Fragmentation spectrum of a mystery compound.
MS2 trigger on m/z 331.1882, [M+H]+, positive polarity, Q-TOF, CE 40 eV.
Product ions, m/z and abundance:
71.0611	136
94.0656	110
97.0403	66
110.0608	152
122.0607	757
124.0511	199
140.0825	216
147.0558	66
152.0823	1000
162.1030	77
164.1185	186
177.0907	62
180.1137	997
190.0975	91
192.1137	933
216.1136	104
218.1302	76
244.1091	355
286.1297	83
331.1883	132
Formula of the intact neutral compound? C16H22N6O2. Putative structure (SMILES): CCn1ccnc(N2CCC(c3cc(O)nc(N(C)C)n3)C2)c1=O. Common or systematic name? 3-{3-[2-(dimethylamino)-6-hydroxypyrimidin-4-yl]pyrrolidin-1-yl}-1-ethyl-1,2-dihydropyrazin-2-one.
